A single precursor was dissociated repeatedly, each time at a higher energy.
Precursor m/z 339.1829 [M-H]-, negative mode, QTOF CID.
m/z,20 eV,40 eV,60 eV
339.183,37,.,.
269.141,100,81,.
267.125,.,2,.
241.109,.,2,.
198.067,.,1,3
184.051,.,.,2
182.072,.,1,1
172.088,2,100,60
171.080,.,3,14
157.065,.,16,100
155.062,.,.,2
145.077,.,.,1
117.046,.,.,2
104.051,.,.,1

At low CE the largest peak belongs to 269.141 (C15H17N4O-); by high CE, 157.065 (C11H9O-) is largest.
Q: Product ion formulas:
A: 269.141 C15H17N4O-; 172.088 C10H10N3-; 157.065 C11H9O-
Q: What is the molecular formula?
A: C19H24N4O2
Q: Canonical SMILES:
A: CCCC(=O)N1CCCC1C(=O)Nc1ccc(-c2ncc(C)[nH]2)cc1
